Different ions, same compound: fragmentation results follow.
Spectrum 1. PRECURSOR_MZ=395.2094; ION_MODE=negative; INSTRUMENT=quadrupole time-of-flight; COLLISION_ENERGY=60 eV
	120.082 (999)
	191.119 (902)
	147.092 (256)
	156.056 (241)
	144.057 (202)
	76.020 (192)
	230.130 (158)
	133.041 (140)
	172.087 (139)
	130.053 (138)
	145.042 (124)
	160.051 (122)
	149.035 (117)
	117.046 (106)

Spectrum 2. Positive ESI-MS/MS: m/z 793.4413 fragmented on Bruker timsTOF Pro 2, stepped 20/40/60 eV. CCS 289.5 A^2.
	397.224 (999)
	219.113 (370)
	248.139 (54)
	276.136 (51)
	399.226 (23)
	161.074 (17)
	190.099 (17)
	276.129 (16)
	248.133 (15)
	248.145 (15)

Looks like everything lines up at 396.2167 from 395.2094 as [M-H]-, 396.2170 from 793.4413 as [2M+H]+ neutral.
formula: C22H28N4O3
fragments: from the [M-H]- precursor, 191.119 C11H15N2O-, 156.056 C9H6N3-, 147.092 C9H11N2-, 144.057 C8H6N3-, 120.082 C8H10N-
name: 2-{[6-(2,6-dimethylmorpholin-4-yl)pyridin-3-yl]formamido}-N-(2-ethylphenyl)acetamide
smiles: CCc1ccccc1NC(=O)CNC(=O)c1ccc(N2CC(C)OC(C)C2)nc1
